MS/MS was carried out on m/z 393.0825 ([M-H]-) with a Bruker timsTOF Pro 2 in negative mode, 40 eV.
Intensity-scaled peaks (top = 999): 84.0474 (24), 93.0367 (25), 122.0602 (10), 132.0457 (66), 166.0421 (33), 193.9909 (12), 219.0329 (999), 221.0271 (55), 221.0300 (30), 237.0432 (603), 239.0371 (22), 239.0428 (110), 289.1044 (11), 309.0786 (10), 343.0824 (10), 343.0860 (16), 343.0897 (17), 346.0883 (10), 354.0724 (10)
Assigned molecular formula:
C19H17ClF2N2O3
Please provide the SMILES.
O=C(NCc1ccccc1OC(F)F)c1ccc(Cl)cc1N1CCCC1=O
